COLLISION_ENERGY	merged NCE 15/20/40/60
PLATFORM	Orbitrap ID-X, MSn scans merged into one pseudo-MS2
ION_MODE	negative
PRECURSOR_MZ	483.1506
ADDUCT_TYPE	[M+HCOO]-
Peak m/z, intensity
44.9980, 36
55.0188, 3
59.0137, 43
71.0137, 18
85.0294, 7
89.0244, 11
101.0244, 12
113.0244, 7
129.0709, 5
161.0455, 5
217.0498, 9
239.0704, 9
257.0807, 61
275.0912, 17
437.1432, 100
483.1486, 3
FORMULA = C21H26O10
SMILES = Oc1c2c(cc3oc(C)cc(=O)c13)OC(C(C)(C)OC1OC(CO)C(O)C(O)C1O)C2
NAME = Monnieriside g
